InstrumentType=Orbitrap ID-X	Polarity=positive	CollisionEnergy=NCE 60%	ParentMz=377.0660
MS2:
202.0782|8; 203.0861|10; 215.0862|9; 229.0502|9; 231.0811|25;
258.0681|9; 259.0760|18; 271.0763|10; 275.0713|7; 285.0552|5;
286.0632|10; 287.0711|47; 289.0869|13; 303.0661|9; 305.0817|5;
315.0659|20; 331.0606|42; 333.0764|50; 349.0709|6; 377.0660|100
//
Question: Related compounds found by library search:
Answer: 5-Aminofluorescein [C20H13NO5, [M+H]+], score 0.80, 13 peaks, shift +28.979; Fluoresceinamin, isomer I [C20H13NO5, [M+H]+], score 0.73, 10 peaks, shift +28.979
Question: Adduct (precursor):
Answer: [M+H]+
Question: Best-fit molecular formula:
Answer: C21H12O7
Question: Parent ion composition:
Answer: C21H13O7+
Question: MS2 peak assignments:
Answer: 333.0764 C20H13O5+; 331.0606 C20H11O5+; 287.0711 C19H11O3+
Question: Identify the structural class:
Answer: Benzopyrans / 1-benzopyrans
Question: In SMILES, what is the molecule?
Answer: O=C(O)c1ccc2c(c1)C(=O)OC21c2ccc(O)cc2Oc2cc(O)ccc21
Question: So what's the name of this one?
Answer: 5-Carboxyfluorescein
